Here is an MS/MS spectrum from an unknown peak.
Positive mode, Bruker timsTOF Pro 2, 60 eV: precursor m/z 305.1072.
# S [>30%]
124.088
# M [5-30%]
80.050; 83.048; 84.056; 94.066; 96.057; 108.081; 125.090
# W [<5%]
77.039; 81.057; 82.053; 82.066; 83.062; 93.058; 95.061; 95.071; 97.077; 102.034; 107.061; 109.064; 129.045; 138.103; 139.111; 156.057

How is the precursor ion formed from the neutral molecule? [M+H]+. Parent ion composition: C14H17N4O2S+. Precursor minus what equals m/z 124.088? C8H7NO2S. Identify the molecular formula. C14H16N4O2S. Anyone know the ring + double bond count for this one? 9. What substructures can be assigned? aniline nitrogen, nitrile, sulfonamide, benzene ring, pyrazole. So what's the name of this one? N-(3-tert-butyl-1H-pyrazol-5-yl)-4-cyanobenzene-1-sulfonamide. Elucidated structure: CC(C)(C)c1cc(NS(=O)(=O)c2ccc(C#N)cc2)[nH]n1.
